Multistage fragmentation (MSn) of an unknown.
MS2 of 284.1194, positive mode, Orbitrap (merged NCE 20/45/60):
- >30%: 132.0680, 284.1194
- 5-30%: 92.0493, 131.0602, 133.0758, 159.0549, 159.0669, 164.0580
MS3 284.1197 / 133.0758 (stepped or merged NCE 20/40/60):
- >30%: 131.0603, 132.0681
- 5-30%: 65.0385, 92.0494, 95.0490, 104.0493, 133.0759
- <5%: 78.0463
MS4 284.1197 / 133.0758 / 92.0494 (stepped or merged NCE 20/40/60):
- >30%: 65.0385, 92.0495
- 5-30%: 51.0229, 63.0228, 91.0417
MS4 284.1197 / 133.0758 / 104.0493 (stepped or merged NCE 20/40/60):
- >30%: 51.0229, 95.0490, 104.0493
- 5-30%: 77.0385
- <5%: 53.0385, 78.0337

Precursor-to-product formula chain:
C16H15FN3O+, minus C8H6FNO gives C8H9N2+, minus C2H3N gives C6H6N+
C16H15FN3O+, minus C8H6FNO gives C8H9N2+, minus CH3N gives C7H6N+
{"adduct": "[M+H]+", "formula": "C16H14FN3O", "smiles": "Cc1ccc(F)cc1NC(=O)c1ccc2c(c1)ncn2C", "name": "N-(5-fluoro-2-methylphenyl)-1-methyl-1H-1,3-benzodiazole-5-carboxamide"}
